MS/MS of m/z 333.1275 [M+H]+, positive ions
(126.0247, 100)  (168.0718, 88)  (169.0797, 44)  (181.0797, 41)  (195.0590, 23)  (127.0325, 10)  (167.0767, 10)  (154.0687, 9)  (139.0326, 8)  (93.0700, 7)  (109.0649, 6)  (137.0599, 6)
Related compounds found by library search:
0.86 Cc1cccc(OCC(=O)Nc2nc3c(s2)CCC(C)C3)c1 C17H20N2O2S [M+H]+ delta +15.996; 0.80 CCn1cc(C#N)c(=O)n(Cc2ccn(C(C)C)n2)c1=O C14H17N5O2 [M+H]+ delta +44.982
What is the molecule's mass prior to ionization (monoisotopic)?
332.1195
Candidate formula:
C17H20N2O3S
What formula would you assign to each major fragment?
195.0590 C9H11N2OS+, 181.0797 C9H13N2S+, 169.0797 C8H13N2S+, 168.0718 C8H12N2S+, 154.0687 C8H12NS+, 139.0326 C6H7N2S+, 127.0325 C5H7N2S+, 126.0247 C5H6N2S+
Structure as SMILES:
COc1ccc(OCC(=O)Nc2nc3c(s2)CC(C)CC3)cc1
So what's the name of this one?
2-(4-methoxyphenoxy)-N-(6-methyl-4,5,6,7-tetrahydro-1,3-benzothiazol-2-yl)acetamide
MS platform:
Orbitrap ID-X
Energy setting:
NCE 60%
